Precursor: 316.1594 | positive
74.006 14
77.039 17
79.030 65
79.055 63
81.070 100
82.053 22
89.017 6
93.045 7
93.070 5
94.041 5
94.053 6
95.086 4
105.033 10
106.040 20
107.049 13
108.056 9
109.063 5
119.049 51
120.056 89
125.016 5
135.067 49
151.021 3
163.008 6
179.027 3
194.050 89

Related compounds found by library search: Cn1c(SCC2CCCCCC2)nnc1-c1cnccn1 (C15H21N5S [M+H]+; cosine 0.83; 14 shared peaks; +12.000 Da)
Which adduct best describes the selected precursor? [M+H]+
Candidate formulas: C10H20F3N5O3 (+0.9 ppm), C16H21N5S (+1.1 ppm), C16H26FNS2 (+9.7 ppm); 31 CHNOPSFCl formulas within 10 ppm
Give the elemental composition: C16H21N5S
Which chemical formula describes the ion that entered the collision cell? C16H22N5S+
Which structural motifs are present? thioether
Resolved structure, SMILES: Cn1c(SCC2CCC=CCCC2)nnc1-c1cnccn1
Instrument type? Bruker timsTOF Pro 2
Energy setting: 60 eV
Collision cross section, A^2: 179.6
